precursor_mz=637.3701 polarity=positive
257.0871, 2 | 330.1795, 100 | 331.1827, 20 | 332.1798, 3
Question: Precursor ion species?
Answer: [2M+Na]+
Question: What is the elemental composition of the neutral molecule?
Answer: C16H25N3O3
Question: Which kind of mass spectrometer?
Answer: Bruker timsTOF Pro 2
Question: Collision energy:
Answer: 20 eV
Question: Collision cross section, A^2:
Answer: 271.8
